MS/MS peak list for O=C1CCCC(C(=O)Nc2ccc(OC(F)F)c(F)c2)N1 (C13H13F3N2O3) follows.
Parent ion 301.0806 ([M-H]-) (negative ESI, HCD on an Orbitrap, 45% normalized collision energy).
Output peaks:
41.9981 19
81.0340 5
96.0450 28
98.0607 5
124.0399 7
125.0277 54
136.0197 9
152.0146 61
156.0260 52
176.0322 100
258.0736 5
301.0798 12
